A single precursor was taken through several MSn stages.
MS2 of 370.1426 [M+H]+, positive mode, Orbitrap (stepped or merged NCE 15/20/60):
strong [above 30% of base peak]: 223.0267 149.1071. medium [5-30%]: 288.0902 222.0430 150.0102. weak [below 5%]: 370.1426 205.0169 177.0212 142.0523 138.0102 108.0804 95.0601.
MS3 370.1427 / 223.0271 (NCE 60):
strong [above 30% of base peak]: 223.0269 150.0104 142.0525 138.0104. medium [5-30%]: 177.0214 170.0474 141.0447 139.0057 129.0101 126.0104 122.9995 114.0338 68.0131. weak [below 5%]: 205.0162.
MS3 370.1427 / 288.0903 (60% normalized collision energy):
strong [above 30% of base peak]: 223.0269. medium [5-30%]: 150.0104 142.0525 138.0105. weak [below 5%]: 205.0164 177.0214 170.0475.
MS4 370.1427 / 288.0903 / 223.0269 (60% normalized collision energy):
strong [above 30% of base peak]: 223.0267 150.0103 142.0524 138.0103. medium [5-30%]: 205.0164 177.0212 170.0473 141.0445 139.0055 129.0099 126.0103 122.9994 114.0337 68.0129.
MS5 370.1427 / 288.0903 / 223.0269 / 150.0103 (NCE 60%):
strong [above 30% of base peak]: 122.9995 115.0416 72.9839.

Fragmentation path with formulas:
C19H21ClN5O+, minus C4H6N2 gives C15H15ClN3O+
{"formula": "C19H20ClN5O", "smiles": "Cn1cc(C2CCCCN2C(=O)c2cn(-c3cccc(Cl)c3)cn2)cn1"}
